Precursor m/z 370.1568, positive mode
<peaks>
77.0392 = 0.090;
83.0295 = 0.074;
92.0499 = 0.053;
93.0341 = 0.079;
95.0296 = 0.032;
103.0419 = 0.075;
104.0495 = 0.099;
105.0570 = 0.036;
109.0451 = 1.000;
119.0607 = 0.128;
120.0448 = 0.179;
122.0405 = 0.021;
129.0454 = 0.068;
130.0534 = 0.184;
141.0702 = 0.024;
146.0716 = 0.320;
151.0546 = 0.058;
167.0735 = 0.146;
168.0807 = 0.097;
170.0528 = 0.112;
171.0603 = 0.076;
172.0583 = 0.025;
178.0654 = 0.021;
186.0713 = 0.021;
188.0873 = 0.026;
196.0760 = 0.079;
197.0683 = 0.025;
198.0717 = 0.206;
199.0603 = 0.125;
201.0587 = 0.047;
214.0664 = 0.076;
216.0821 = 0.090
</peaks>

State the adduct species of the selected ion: [M+H]+
Formula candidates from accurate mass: C20H20FN3O3 (+1.8 ppm), C14H21FN7O2P (+4.6 ppm), C15H18F3N7O (-8.0 ppm); 77 CHNOPSFCl formulas within 10 ppm
Give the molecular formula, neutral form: C20H20FN3O3
Main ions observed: 198.0717 C13H9FN+, 170.0528 C12H7F+, 167.0735 C12H9N+, 146.0716 C8H8N3+, 120.0448 C7H6NO+, 119.0607 C7H7N2+, 109.0451 C7H6F+, 104.0495 C7H6N+
Which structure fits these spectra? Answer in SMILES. Fc1cccc(Oc2ccccc2NCc2noc(C3CCOCC3)n2)c1
Which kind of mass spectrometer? Bruker timsTOF Pro 2
CE: 60 eV
CCS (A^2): 196.1
